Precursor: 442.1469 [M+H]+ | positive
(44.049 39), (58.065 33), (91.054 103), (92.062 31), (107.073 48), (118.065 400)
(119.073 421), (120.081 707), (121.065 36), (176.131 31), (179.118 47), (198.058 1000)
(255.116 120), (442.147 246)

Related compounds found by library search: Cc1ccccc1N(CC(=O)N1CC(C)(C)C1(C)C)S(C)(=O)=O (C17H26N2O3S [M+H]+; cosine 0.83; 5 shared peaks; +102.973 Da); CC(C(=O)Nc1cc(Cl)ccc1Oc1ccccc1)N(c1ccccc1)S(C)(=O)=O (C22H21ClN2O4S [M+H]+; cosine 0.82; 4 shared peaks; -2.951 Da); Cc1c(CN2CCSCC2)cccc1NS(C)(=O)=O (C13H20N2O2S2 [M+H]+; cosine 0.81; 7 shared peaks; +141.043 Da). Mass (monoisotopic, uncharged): 441.1392. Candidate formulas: C19H27N3O5S2 (+0.9 ppm), C12H21F6N7O2S (+3.3 ppm), C13H29F2N3O7S2 (-4.3 ppm), C18H22F2N5O4P (+4.3 ppm); 113 CHNOPSFCl formulas within 5 ppm. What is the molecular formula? C19H27N3O5S2. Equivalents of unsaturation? 8. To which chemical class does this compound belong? Benzenoids > Benzene and substituted derivatives > Sulfanilides. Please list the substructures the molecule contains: tertiary amine, aniline nitrogen, sulfonamide, benzene ring. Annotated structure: CN(CCOc1ccc(NS(C)(=O)=O)cc1)CCc1ccc(NS(C)(=O)=O)cc1. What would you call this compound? Dofetilide. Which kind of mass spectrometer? Orbitrap ID-X. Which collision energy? NCE 20/45/60 merged.
